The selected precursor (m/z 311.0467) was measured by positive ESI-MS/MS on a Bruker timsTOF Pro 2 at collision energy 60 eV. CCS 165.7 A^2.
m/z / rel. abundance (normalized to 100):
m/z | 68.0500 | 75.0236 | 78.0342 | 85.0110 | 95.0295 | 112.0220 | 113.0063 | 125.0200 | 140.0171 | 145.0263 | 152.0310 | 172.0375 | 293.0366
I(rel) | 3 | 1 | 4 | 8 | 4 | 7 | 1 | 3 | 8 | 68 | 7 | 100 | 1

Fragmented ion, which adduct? [M+H]+
What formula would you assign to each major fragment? 145.0263 C7H4F3+
Product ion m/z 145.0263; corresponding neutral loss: C7H6N2OS
Molecular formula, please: C14H9F3N2OS
What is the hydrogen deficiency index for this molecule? 10
Moieties: benzene ring; thiophene; pyrimidine; trifluoromethyl
Tentative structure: FC(F)(F)c1cccc(-c2nc3scc(C)c3c(=O)[nH]2)c1
